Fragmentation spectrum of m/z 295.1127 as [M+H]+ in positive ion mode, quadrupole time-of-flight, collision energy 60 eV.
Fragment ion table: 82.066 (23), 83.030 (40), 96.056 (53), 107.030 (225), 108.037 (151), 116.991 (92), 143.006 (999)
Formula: C14H16ClFN4
Smiles: c1(C2CCN(Cc3cc(Cl)ccc3F)CC2)nnc[nH]1
Name: 1-[(5-chloro-2-fluorophenyl)methyl]-4-(4H-1,2,4-triazol-3-yl)piperidine
